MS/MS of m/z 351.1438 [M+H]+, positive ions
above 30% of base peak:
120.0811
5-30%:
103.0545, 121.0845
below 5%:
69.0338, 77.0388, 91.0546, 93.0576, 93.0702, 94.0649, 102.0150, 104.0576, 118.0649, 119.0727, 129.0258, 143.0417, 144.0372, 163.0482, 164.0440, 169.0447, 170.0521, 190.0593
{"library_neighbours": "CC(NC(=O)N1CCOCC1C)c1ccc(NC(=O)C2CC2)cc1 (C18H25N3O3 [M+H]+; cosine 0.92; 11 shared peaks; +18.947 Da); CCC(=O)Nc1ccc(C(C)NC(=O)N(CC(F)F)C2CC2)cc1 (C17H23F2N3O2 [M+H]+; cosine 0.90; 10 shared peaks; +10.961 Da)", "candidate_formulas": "C18H22O7 (-0.1 ppm), C12H23N4O6P (+2.9 ppm), C17H17F3N4O (+3.1 ppm), C13H23ClF4N2O2 (-5.4 ppm), C15H26O7S (-9.7 ppm); 75 CHNOPSFCl formulas within 10 ppm", "formula": "C17H17F3N4O", "precursor_ion": "C17H18F3N4O+", "fragments": "190.0593 C7H7F3N3+, 120.0811 C8H10N+, 103.0545 C8H7+", "diagnostic_ions": "91.0546 = benzyl/tropylium; 77.0388 = phenyl", "smiles": "CC(Nc1nccc(C(F)(F)F)n1)c1ccc(NC(=O)C2CC2)cc1", "instrument": "Bruker timsTOF Pro 2", "collision_energy": "60 eV", "ccs": "181.5"}
